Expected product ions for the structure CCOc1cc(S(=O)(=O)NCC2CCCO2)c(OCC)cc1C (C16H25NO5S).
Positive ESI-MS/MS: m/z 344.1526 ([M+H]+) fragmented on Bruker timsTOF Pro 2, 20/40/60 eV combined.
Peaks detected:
77.039|93 C6H5+,84.081|186 C5H10N+,91.054|142,95.086|86,105.070|98 C8H9+,111.044|123,123.044|257,124.052|225,133.065|86 C9H9O+,136.052|153,139.039|196,151.076|565 C9H11O2+,171.012|130,179.107|213 C11H15O2+,180.115|1000 C11H16O2+,199.043|191 C9H11O3S+
CCS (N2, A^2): 181.6
